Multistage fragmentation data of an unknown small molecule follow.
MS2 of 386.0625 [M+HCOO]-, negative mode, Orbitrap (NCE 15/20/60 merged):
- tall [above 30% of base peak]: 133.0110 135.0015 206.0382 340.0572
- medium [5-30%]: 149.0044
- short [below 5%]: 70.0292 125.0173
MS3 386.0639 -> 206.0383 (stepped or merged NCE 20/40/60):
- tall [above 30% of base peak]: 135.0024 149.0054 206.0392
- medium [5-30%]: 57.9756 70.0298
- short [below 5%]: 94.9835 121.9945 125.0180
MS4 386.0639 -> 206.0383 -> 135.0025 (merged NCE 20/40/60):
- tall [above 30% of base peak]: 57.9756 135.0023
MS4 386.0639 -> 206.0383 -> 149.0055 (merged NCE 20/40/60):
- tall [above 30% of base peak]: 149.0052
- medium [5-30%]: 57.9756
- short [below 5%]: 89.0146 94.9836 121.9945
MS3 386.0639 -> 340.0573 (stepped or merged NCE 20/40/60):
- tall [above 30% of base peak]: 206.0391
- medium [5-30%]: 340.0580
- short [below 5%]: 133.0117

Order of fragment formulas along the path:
C18H16N3O3S2- -(C9H8O2S)-> C9H8N3OS- -(C3H5NO)-> C6H3N2S-
C18H16N3O3S2- -(C9H8O2S)-> C9H8N3OS- -(C3H5O)-> C6H3N3S-
C18H16N3O3S2- -(CH2O2)-> C17H14N3OS2-
1. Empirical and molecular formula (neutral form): C17H15N3OS2
2. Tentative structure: CC(O)(CNc1nc2cnccc2s1)c1cc2ccccc2s1
